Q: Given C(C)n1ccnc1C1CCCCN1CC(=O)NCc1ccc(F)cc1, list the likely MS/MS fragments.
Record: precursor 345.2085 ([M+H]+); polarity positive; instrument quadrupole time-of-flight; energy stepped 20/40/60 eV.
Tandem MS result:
345.2092 | 10
249.1407 | 100
220.1454 | 9
192.1503 | 9
163.1239 | 3
109.0454 | 14
97.0773 | 30
96.0815 | 55
69.0457 | 2
CCS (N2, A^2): 186.4
